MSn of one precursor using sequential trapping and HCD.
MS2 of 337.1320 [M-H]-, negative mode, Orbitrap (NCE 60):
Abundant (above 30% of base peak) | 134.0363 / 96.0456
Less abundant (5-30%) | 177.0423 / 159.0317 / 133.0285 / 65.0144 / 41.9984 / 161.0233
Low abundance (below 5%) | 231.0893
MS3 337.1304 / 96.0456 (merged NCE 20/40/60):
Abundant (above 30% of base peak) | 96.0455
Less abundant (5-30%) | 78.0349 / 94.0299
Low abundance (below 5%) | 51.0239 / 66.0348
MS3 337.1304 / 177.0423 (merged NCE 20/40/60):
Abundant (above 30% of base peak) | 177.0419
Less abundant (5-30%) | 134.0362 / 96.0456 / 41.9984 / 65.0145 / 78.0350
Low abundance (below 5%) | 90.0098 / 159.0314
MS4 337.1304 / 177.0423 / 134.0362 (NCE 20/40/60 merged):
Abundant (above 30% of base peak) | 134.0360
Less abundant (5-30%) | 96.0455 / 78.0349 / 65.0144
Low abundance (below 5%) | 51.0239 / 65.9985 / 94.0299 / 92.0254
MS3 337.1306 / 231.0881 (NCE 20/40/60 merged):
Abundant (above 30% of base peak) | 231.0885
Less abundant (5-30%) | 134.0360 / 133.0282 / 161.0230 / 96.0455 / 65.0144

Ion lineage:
C18H17N4O3-, minus C13H11N3O2 gives C5H6NO-
C18H17N4O3-, minus C11H12O gives C7H5N4O2-, minus CHNO gives C6H4N3O-
C18H17N4O3-, minus C7H6O gives C11H11N4O2-
1. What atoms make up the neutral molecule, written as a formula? C18H18N4O3
2. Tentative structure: O=C(NCC1(C(O)c2ccccc2)CC1)c1c[nH]n2c(=O)ccnc12
